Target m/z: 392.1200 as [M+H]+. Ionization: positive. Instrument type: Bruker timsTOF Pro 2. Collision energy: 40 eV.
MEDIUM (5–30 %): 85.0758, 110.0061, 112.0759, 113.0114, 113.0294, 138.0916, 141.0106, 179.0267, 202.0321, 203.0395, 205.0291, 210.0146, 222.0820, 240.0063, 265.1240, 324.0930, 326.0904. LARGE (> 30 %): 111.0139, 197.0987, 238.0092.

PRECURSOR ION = C19H23ClN3O2S+
FRAGMENTS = 324.0930 C15H19ClN3OS+; 238.0092 C11H9ClNOS+; 210.0146 C10H9ClNS+; 202.0321 C11H8NOS+; 112.0759 C6H10NO+; 111.0139 C5H5NS+; 110.0061 C5H4NS+; 85.0758 C4H9N2+
FORMULA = C19H22ClN3O2S
RDBE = 10
SMILES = O=C(C1CC1)N1CCN(Cc2csc(COc3ccc(Cl)cc3)n2)CC1
